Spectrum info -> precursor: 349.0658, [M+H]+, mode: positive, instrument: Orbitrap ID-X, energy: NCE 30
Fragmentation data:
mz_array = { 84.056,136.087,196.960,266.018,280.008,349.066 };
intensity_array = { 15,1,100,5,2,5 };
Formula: C15H17BrN4O
Groups: amide, benzene ring, pyrrolidine, aryl bromide
Smiles: Cc1ccc(Br)cc1C(=O)N1CCCC1c1nncn1C
